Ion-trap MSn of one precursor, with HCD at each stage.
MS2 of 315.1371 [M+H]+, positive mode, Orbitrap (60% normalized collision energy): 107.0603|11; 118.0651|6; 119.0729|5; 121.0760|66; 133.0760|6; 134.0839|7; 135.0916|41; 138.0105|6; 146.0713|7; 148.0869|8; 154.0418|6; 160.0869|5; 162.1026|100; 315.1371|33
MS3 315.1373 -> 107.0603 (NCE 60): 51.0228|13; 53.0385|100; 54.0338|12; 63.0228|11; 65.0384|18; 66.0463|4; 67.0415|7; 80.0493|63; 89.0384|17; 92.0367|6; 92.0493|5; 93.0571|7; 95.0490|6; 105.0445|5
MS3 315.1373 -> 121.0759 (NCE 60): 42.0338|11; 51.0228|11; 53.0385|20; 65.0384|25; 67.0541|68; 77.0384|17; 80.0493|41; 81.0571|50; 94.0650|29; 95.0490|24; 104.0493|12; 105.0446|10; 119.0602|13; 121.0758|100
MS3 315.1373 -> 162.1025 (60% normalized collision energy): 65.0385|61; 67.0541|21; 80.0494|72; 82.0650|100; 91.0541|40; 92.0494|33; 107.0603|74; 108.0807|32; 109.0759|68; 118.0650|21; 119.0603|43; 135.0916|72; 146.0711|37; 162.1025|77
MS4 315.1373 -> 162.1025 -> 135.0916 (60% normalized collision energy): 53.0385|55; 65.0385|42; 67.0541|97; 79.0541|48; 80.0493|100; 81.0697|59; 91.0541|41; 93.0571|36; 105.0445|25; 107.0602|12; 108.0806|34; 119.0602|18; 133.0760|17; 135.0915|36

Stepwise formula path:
C17H20ClN4+ -(C11H13ClN2)-> C6H7N2+
C17H20ClN4+ -(C10H11ClN2)-> C7H9N2+
C17H20ClN4+ -(C8H8ClN)-> C9H12N3+ -(CHN)-> C8H11N2+
{"formula": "C17H19ClN4", "name": "1-(3-chlorophenyl)-4-{5H,6H,7H-cyclopenta[d]pyrimidin-4-yl}piperazine", "smiles": "Clc1cccc(N2CCN(c3ncnc4c3CCC4)CC2)c1"}
